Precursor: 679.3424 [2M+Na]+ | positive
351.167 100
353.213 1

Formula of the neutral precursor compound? C17H23F3N2O. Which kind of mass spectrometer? Bruker timsTOF Pro 2. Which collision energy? 20 eV. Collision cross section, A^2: 250.3.
